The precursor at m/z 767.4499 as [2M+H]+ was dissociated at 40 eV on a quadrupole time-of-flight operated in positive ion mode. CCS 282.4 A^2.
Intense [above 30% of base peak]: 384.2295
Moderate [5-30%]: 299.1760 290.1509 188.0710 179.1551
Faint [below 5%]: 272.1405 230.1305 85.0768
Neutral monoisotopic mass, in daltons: 383.2209. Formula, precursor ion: C44H59N6O6+. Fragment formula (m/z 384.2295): C22H30N3O3+. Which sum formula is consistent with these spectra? C22H29N3O3. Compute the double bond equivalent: 10. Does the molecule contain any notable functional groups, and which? amide, lactam, benzene ring, piperazine. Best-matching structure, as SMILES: CC(=O)N1CCN(C(=O)c2ccc3c(c2)NC(=O)C3(C)C)CC12CCCCC2.
